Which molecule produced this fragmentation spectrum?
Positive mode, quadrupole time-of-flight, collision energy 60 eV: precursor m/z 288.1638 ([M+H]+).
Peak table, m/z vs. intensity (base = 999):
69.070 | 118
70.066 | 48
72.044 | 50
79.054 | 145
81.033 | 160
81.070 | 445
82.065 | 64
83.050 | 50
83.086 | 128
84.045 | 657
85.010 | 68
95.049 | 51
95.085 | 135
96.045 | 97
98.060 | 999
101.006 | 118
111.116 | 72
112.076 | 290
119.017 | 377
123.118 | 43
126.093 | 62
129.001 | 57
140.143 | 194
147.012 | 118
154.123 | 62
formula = C14H25NO3S
smiles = C1C(CC(=O)NCC2(C)CCCCCC2)CS1(=O)=O
